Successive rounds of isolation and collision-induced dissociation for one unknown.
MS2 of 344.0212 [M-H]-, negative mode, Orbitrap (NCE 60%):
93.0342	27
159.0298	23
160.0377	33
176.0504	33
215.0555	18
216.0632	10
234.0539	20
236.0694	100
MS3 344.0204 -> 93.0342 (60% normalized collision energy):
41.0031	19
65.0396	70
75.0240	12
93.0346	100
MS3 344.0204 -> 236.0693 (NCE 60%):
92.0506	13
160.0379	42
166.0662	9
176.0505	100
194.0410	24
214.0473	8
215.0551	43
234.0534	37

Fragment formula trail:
C14H9F3NO4S- -(C8H4F3NO3S)-> C6H5O-
Which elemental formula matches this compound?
C14H10F3NO4S
Give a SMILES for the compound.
O=C(O)c1ccc(S(=O)(=O)Nc2cccc(C(F)(F)F)c2)cc1
